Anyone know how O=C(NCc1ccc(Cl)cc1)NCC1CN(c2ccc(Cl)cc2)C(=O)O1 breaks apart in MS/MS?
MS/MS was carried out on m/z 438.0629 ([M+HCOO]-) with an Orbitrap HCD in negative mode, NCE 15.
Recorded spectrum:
348.0662, 1000 = C17H16Cl2N3O-
225.0425, 521 = C10H10ClN2O2-
438.0622, 89
44.9976, 80 = CHO2-
392.0563, 57 = C18H16Cl2N3O3-
181.0529, 24
